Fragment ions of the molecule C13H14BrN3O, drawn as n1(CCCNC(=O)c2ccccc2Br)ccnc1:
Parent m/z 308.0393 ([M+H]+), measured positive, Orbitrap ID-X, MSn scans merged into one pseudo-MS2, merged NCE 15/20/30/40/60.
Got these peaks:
m/z	интенсивность	отнесение
182.9440	100	C7H4BrO+
240.0018	77	C10H11BrNO+
76.0306	29	C6H4+
182.9550	29
308.0396	22	C13H15BrN3O+
75.0228	13	C6H3+
94.0412	12
172.9597	11
154.9490	5	C6H4Br+
50.0151	4
211.9706	3	C8H7BrNO+
